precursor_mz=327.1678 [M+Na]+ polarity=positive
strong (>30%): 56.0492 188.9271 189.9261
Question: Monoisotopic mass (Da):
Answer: 304.1787
Question: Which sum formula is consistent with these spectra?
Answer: C17H24N2O3
Question: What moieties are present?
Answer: amide, methoxy, benzene ring
Question: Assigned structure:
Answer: COCCNC(=O)c1cccc(NC(=O)C2CCCCC2)c1
Question: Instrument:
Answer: Orbitrap ID-X
Question: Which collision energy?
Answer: NCE 45
